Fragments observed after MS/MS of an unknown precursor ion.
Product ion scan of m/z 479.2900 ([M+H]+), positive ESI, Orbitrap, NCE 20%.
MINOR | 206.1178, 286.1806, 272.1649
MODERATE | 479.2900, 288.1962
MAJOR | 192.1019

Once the [M+H]+ adduct is accounted for, M = 479.2900 - 1.0073 = 478.2827 Da.
Got 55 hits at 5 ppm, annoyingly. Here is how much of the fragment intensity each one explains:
C24H39ClN6O2 +0.9 ppm, 100%
C29H38N2O4 -0.9 ppm, 100%
C23H39N6O3P +1.2 ppm, 100%
C22H35FN8O3 +2.3 ppm, 100%
C22H38N8O2S -2.3 ppm, 100%
Tie-break: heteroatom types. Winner C29H38N2O4 (-0.9 ppm, RDBE 12); runner-up C24H39ClN6O2 needs more element kinds.
Can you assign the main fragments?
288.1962 C18H26NO2+, loss of C11H13NO2
192.1019 C11H14NO2+, loss of C18H25NO2
Fragmentation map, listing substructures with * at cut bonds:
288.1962 *CC1=C(CC)CN2CCc3cc(OC)c(OC)cc3C2C1
192.1019 *C1NCCc2cc(OC)c(OC)cc21
It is Dehydroemetine, C29H38N2O4; SMILES string CCC1=C(CC2NCCc3cc(OC)c(OC)cc32)CC2c3cc(OC)c(OC)cc3CCN2C1.
Based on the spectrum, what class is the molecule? Organoheterocyclic compounds > Tetrahydroisoquinolines
